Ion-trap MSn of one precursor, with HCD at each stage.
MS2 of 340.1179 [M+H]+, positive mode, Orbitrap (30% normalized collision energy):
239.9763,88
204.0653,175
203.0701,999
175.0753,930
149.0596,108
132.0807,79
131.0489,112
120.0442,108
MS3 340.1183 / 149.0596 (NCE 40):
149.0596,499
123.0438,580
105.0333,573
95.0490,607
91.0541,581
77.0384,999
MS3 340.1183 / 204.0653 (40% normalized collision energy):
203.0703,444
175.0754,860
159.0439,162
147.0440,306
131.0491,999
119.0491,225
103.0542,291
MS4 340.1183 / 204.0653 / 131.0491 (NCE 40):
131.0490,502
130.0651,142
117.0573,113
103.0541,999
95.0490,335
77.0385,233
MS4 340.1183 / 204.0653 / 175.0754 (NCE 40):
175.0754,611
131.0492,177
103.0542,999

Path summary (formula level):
C19H18NO5+, minus C10H9NO3 gives C9H9O2+
C19H18NO5+, minus C8H8O2 gives C11H10NO3+, minus C2H3NO2 gives C9H7O+
{"formula": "C19H17NO5", "smiles": "C1(C(=O)Nc2ccc(C(=O)O)cc2)CC1c1ccc2c(c1)OCCO2"}
